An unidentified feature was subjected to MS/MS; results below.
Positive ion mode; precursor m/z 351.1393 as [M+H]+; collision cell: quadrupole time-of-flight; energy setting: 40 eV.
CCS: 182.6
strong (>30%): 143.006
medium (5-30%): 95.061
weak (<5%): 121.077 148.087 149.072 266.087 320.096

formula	C17H20ClFN4O
smiles	CNC(=O)C1CN(Cc2ccc(Cl)cc2F)CC1c1cnn(C)c1
